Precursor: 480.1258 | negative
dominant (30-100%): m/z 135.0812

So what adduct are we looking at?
[M+HCOO]-
Suggest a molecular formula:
C22H26ClNO4S
Annotate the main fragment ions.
135.0812 C9H11O-
If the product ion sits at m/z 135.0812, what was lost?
C14H16ClNO5S
SMILES:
c1(OCC(=O)N(Cc2cccc(Cl)c2)C2CCS(=O)(=O)C2)c(C)cc(C)cc1C
Q: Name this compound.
N-[(3-chlorophenyl)methyl]-N-(1,1-dioxo-1lambda6-thiolan-3-yl)-2-(2,4,6-trimethylphenoxy)acetamide
MS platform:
Bruker timsTOF Pro 2
Energy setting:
60 eV
CCS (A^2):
213.3
